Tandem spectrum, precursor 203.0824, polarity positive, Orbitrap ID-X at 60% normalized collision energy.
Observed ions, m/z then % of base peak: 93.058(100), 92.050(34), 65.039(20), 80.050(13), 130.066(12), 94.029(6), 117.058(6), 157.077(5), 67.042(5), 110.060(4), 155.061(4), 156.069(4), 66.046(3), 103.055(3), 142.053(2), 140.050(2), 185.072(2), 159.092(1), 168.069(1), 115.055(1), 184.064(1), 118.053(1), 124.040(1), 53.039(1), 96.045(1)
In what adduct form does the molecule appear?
[M+H]+
Which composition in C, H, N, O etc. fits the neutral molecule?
C11H10N2O2
Compound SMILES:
O=C(O)c1cccn1Cc1cccnc1
